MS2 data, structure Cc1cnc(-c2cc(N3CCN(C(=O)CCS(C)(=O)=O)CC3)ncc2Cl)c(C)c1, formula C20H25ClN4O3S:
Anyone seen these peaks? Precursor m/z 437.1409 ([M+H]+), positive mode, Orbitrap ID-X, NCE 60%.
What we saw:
M/Z | I(rel) | Ion
---: | ---: | ---:
55.0179 | 0.236 | C3H3O+
62.9900 | 0.024 | CH3OS+
70.0652 | 0.030 | C4H8N+
73.0284 | 0.072 | 
98.0601 | 0.139 | C5H8NO+
224.1186 | 0.048 | C14H14N3+
234.0795 | 0.065 | C12H13ClN3+
246.0795 | 0.094 | C13H13ClN3+
258.0797 | 0.032 | C14H13ClN3+
260.0952 | 1.000 | C14H15ClN3+
286.1111 | 0.036 | C16H17ClN3+
303.1375 | 0.216 | C16H20ClN4+
